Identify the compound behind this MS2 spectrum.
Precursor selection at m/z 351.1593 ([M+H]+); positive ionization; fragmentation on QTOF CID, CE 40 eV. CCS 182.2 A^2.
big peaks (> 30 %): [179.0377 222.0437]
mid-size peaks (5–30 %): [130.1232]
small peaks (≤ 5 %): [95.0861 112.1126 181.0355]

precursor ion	C17H24ClN4O2+
formula	C17H23ClN4O2
rdbe	8
smiles	Cn1c(CNC(=O)N2CCCC(C)(CO)C2)nc2cccc(Cl)c21
name	N-[(7-chloro-1-methyl-1H-1,3-benzodiazol-2-yl)methyl]-3-(hydroxymethyl)-3-methylpiperidine-1-carboxamide
